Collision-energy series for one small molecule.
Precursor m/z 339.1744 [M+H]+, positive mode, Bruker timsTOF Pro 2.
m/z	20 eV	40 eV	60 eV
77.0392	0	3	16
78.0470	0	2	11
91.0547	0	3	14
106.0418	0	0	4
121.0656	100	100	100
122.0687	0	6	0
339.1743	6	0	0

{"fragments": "121.0656 C8H9O+, 91.0547 C7H7+, 78.0470 C6H6+, 77.0392 C6H5+", "formula": "C17H26N2O3S", "smiles": "COc1ccc(CN2CCCN(S(=O)(=O)CC3CC3)CC2)cc1"}
